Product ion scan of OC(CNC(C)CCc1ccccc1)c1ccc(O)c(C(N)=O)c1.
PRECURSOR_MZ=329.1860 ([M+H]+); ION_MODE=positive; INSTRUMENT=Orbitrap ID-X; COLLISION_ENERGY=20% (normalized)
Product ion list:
91.0541[9](C7H7+) 100.1116[4](C6H14N+) 162.0546[21](C9H8NO2+)
164.0704[3](C9H10NO2+) 179.0813[17](C9H11N2O2+) 190.0859[3](C11H12NO2+)
207.1125[29](C11H15N2O2+) 294.1484[23](C19H20NO2+) 311.1749[100](C19H23N2O2+)
312.1591[4](C19H22NO3+) 329.1851[5](C19H25N2O3+)
